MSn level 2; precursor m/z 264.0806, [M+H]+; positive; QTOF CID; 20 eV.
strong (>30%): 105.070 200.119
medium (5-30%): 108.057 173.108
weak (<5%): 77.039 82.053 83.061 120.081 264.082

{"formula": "C12H13N3O2S", "fragments": "105.070 C8H9+", "rdbe": "8", "smiles": "Cc1cccc(CS(=O)(=O)Nc2cnccn2)c1"}
